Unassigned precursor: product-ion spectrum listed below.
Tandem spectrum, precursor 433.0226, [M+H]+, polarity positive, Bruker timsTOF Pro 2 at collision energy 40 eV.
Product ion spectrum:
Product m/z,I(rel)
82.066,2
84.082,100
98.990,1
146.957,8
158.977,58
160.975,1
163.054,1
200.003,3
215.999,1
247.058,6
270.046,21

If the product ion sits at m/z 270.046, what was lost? C4H5NO2S2
What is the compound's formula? C17H18Cl2N2O3S2
IHD? 9
What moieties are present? amide, sulfonamide, benzene ring, piperidine, thiophene, aryl chloride
Structure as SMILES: O=C(Cc1ccc(Cl)c(Cl)c1)N1CCC(NS(=O)(=O)c2cccs2)CC1
Can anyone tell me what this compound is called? N-{1-[2-(3,4-dichlorophenyl)acetyl]piperidin-4-yl}thiophene-2-sulfonamide
